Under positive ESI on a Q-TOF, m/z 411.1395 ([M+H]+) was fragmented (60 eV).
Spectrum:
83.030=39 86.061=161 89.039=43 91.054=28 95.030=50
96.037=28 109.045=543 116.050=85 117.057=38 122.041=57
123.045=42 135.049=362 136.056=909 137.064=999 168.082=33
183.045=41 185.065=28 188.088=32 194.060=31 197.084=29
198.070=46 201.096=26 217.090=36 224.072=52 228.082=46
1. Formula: C19H23FN2O5S
2. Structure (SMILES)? COc1ccc(OCCNc2ccc(F)c(S(=O)(=O)N3CCOCC3)c2)cc1
